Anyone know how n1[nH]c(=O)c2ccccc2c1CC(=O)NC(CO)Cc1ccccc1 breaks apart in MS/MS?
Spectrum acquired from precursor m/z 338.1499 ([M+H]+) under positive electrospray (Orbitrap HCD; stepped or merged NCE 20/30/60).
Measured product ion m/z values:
> 30 %: 91.054 [C7H7+] / 103.054 [C8H7+] / 117.070 [C9H9+] / 159.055 [C9H7N2O+] / 186.066 [C10H8N3O+] / 320.139 [C19H18N3O2+]
5–30 %: 131.049 [C9H7O+] / 134.096 [C9H12N+] / 152.107 [C9H14NO+] / 187.050 [C10H7N2O2+] / 205.061 / 338.150 [C19H20N3O3+]
